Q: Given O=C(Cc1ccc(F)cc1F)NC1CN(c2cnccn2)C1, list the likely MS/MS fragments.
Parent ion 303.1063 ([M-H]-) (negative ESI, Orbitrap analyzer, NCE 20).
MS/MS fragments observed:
<mz>127.0357 149.0274 150.0352 283.0991</mz>
<relInt>12 4 100 13</relInt>
<label>"" "" "" "C15H12FN4O-"</label>
